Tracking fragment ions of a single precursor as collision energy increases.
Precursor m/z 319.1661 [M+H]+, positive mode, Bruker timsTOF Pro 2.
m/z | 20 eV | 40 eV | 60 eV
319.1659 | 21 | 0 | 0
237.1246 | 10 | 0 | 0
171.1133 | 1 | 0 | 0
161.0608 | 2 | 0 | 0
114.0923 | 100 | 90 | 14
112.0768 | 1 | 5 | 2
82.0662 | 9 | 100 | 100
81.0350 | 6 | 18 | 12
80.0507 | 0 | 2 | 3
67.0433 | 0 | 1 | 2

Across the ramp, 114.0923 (C6H12NO+) is the base peak at the low end and 82.0662 (C5H8N+) at the high end.
Fragments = 237.1246 C12H17N2O3+, 114.0923 C6H12NO+, 82.0662 C5H8N+, 81.0350 C5H5O+
Formula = C17H22N2O4
Smiles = COC1CC(C(=O)N(Cc2ccco2)Cc2ccco2)N(C)C1
